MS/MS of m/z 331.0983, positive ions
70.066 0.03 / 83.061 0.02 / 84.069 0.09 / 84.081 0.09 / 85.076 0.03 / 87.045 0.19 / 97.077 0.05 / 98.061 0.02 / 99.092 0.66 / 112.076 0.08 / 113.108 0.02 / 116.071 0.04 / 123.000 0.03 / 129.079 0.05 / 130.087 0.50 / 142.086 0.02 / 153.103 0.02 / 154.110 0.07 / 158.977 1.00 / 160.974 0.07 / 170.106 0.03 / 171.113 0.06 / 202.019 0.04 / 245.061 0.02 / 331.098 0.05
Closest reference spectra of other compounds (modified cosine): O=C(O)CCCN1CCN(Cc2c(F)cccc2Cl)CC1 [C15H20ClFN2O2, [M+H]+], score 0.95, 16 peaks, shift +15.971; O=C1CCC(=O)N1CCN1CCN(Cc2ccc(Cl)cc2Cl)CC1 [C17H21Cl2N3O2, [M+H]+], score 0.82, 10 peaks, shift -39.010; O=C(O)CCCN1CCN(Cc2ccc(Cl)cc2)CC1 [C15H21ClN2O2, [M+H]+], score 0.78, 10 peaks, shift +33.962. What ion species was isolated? [M+H]+. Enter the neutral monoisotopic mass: 330.0902. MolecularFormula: C15H20Cl2N2O2. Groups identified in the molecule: carboxylic acid; tertiary amine; benzene ring; piperazine; aryl chloride. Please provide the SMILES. O=C(O)CCCN1CCN(Cc2cccc(Cl)c2Cl)CC1. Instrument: Bruker timsTOF Pro 2. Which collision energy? 40 eV. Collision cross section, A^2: 177.7.
